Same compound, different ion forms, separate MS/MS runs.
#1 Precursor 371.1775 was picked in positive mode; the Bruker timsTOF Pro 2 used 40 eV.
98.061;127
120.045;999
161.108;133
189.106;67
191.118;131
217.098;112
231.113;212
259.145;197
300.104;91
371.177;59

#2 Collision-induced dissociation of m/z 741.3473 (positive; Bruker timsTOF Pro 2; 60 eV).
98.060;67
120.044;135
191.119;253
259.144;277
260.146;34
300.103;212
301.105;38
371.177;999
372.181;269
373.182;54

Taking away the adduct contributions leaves 370.1702 from 371.1775 as [M+H]+; 370.1700 from 741.3473 as [2M+H]+.
formula	C21H23FN2O3
fragments	from the [2M+H]+ precursor, 371.177 C21H24FN2O3+; 300.103 C17H15FNO3+; 259.144 C15H19N2O2+; 120.044 C7H6NO+; 98.060 C5H8NO+
smiles	O=C(CCCOc1ccc(F)cc1)Nc1ccc(C(=O)N2CCCC2)cc1
